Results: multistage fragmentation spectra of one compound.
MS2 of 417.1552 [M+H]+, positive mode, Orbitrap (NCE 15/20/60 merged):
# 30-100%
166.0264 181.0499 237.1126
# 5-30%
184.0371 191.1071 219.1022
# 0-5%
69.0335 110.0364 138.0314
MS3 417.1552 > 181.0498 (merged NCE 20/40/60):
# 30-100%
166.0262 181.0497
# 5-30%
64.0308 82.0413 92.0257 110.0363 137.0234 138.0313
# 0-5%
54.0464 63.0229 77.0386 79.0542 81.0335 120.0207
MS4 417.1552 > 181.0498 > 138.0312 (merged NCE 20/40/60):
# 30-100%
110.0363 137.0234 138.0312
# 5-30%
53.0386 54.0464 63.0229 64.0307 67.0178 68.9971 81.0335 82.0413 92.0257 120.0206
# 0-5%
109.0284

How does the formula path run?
C22H25O8+ -(C13H16O4)-> C9H9O4+ -(C2H3O)-> C7H6O3+
Q: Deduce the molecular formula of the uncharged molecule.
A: C22H24O8
Q: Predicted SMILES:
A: CC=CC1=CC2=C(CO1)C(=O)C(C)(O)C(OC(=O)c1c(O)cc(OC)c(O)c1C)C2
